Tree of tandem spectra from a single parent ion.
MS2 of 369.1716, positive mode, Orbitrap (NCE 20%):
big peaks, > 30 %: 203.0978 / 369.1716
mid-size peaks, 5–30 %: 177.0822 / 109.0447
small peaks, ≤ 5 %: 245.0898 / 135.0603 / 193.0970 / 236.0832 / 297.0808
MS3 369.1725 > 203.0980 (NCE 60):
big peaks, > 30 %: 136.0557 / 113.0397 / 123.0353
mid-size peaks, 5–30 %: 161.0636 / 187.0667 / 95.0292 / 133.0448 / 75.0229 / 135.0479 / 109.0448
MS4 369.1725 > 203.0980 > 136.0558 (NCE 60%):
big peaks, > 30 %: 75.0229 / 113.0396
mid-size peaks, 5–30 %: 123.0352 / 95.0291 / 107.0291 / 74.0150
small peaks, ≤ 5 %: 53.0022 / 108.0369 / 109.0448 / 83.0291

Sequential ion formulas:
C20H22FN4O2+ -(C8H10N2O2)-> C12H12FN2+
{"adduct": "[M+H]+", "formula": "C20H21FN4O2", "smiles": "Cc1c(C(C)NC(=O)c2onc3c2CCCC3)cnn1-c1ccc(F)cc1"}
